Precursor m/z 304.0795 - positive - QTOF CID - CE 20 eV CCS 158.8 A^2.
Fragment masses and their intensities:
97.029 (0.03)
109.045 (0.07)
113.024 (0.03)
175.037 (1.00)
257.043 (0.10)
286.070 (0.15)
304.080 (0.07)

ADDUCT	[M+H]+
FORMULA	C13H12F3NO4
PRECURSOR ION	C13H13F3NO4+
NEUTRAL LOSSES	H2O (water) to 286.070
GROUPS	carboxylic acid, amide, benzene ring, trifluoromethyl
SMILES	O=C(O)C1(C(=O)NCc2ccccc2OC(F)(F)F)CC1
